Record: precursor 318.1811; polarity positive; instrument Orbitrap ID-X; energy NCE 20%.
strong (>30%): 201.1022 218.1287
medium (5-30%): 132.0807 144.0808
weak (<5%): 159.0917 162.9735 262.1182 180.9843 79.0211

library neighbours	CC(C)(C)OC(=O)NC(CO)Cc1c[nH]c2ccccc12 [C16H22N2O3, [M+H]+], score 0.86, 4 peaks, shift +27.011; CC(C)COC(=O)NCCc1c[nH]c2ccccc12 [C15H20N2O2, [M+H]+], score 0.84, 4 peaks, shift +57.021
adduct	[M+H]+
formula	C17H23N3O3
diagnostic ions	159.0917 = tryptophan immonium
rdbe	8
smiles	CNC(=O)C(Cc1c[nH]c2ccccc12)NC(=O)OC(C)(C)C
